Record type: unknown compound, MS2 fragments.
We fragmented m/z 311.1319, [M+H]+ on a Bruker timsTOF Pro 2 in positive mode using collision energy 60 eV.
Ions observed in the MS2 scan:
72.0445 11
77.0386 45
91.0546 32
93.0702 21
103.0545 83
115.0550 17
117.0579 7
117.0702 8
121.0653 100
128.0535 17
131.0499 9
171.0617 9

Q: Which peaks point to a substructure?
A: 91.0546 = benzyl/tropylium, 77.0386 = phenyl
Q: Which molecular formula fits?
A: C14H16F2N4O2
Q: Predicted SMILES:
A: CC(NC(=O)CCn1cncn1)c1cccc(OC(F)F)c1
